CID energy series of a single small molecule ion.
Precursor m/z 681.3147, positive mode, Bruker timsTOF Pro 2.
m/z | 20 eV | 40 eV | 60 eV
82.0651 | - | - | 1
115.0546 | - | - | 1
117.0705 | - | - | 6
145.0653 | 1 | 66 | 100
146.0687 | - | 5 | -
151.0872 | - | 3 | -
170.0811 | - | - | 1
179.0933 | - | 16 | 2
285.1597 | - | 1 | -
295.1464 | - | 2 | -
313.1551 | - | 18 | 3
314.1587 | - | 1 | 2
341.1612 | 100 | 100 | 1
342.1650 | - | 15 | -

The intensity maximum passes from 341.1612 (C18H21N4O3+) at low energy to 145.0653 (C10H9O+) at high energy.
1. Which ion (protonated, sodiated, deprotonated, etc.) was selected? [2M+H]+
2. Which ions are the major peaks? 341.1612 C18H21N4O3+, 179.0933 C8H11N4O+, 145.0653 C10H9O+
3. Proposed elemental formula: C18H20N4O3
4. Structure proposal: O=C(NC1CC(C(=O)O)CC1n1ccnn1)c1ccc2c(c1)CCC2
